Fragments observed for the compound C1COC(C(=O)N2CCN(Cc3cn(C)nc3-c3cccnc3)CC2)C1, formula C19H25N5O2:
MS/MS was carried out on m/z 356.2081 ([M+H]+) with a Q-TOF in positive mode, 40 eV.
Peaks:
strong (>30%): 172.0875 [C10H10N3+]
medium (5-30%): 131.0613 [C8H7N2+] 143.0613 [C9H7N2+] 145.0765 [C9H9N2+]
weak (<5%): 105.0455 [C6H5N2+] 155.0614 [C10H7N2+] 156.0659 157.0641 174.1032 [C10H12N3+]
